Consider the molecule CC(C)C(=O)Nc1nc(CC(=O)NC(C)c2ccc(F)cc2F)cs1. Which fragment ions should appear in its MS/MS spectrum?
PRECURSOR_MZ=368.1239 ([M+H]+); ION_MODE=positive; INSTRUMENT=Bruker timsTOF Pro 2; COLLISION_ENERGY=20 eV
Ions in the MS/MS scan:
141.052|56, 158.039|24, 183.059|8, 211.054|5, 228.081|100, 230.077|6, 298.083|7, 368.125|41
Ion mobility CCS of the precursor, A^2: 192.4
